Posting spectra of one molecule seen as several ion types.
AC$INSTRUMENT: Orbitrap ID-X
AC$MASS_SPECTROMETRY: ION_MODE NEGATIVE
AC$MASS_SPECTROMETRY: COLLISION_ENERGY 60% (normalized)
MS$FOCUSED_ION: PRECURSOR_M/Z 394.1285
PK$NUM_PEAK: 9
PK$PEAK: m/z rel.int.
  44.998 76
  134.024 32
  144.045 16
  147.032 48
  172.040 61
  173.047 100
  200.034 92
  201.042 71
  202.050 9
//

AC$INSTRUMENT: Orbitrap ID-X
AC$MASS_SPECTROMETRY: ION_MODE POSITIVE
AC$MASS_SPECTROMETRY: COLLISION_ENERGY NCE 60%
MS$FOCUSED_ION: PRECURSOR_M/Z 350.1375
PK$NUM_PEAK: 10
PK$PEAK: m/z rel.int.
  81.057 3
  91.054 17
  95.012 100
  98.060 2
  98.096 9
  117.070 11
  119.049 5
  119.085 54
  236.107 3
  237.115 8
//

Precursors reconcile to 349.1303 from 394.1285 as [M+HCOO]-, 349.1302 from 350.1375 as [M+H]+.
Which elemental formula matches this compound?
C21H19NO4
Determine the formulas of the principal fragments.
from the [M+H]+ precursor, 237.115 C16H15NO+, 119.085 C9H11+, 117.070 C9H9+, 95.012 C5H3O2+, 91.054 C7H7+
Canonical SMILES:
Cc1ccc(C(=O)C(C)Oc2cccc(NC(=O)c3ccco3)c2)cc1
